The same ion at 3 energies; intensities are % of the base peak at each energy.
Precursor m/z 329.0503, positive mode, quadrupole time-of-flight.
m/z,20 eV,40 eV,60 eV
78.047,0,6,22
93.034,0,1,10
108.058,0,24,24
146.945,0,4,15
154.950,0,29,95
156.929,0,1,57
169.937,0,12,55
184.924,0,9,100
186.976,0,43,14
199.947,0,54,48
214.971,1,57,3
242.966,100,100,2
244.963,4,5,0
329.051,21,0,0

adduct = [M+H]+
fragments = 242.966 C9H8BrO3+; 214.971 C8H8BrO2+; 199.947 C7H5BrO2+; 186.976 C7H8BrO+; 169.937 C6H3BrO+; 154.950 C6H4Br+; 108.058 C7H8O+
formula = C13H17BrN2O3
smiles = COc1cc(C(=O)N2CCNCC2)cc(OC)c1Br
name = 1-(4-bromo-3,5-dimethoxybenzoyl)piperazine
